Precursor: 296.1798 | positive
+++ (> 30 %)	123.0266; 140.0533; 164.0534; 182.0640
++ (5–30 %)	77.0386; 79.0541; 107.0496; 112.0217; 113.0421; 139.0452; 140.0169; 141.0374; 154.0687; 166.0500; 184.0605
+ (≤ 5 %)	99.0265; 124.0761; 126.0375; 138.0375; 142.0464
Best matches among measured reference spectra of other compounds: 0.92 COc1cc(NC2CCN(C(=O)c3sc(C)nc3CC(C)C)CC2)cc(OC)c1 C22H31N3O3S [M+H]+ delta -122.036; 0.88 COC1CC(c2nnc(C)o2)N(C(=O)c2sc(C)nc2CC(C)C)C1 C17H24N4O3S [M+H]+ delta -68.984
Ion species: [M+H]+
Which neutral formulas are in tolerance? C15H25N3OS (+2.3 ppm), C13H30NO2PS (-3.3 ppm), C20H22FN (-3.7 ppm), C13H27FNO3P (+4.3 ppm), C15H22FN3O2 (+9.9 ppm); 16 CHNOPSFCl formulas within 10 ppm
Top-ranked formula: C15H25N3OS
Annotate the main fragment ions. 182.0640 C9H12NOS+; 164.0534 C9H10NS+; 140.0533 C7H10NS+; 140.0169 C6H6NOS+; 123.0266 C7H7S+
Name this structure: methyl({1-[2-methyl-4-(2-methylpropyl)-1,3-thiazole-5-carbonyl]pyrrolidin-3-yl}methyl)amine
What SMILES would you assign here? CNCC1CCN(C(=O)c2sc(C)nc2CC(C)C)C1
Instrument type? Bruker timsTOF Pro 2
Collision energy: 40 eV
Collision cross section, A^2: 171.7
